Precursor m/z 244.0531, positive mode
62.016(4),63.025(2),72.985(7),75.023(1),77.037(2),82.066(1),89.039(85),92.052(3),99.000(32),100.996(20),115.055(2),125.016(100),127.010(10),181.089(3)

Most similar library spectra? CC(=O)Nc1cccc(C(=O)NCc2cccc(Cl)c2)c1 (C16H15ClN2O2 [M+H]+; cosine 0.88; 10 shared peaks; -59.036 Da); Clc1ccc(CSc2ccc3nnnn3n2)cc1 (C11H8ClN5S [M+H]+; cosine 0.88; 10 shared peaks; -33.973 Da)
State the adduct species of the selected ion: [M+H-NH3]+
Candidate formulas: C14H13ClN2O (+2.8 ppm), C7H7F3N8 (-8.5 ppm), C10H19Cl2FO2 (-8.6 ppm); 30 CHNOPSFCl formulas within 10 ppm
Proposed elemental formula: C14H13ClN2O
Any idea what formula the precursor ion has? C14H11ClNO+
SMILES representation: NC(=O)c1ccc(NCc2ccc(Cl)cc2)cc1
Best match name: 4-{[(4-chlorophenyl)methyl]amino}benzamide
Instrument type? Bruker timsTOF Pro 2
Collision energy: 60 eV
Collision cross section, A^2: 155.5
